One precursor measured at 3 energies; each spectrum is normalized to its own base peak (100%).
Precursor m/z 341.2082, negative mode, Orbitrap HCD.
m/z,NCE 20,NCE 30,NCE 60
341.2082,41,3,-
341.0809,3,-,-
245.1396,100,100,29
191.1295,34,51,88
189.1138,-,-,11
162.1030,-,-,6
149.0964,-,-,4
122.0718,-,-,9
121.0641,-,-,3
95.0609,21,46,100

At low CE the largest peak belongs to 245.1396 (C13H17N4O-); by high CE, 95.0609 (C5H7N2-) is largest.
{"adduct": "[M-H]-", "formula": "C18H26N6O", "smiles": "Cc1cc(C)n(CCC(=O)N2CCCC(c3n[nH]c(C4CC4)n3)C2)n1", "name": "1-[3-(5-CYCLOPROPYL-4H-1,2,4-TRIAZOL-3-YL)PIPERIDIN-1-YL]-3-(3,5-DIMETHYL-1H-PYRAZOL-1-YL)PROPAN-1-ONE"}
